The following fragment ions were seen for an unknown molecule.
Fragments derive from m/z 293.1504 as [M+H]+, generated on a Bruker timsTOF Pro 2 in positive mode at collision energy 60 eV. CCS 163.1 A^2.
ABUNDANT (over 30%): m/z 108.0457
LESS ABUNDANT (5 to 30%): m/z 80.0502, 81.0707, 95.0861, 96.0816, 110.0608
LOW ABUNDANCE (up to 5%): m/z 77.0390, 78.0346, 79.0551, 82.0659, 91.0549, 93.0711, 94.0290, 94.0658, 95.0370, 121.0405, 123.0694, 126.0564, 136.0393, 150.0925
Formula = C15H20N2O4
Smiles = Cn1c(C(=O)N2CCCC(CCC(=O)O)C2)cccc1=O
